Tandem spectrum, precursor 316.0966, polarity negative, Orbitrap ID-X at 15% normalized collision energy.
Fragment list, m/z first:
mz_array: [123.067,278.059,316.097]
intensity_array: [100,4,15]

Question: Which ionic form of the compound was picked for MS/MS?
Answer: [M-H]-
Question: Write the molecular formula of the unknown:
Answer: C15H16ClN5O
Question: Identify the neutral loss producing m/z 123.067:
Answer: C10H8ClNO
Question: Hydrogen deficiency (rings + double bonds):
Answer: 10
Question: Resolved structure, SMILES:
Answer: O=C(NC1CCc2c(Cl)cccc21)N1CCn2cnnc2C1
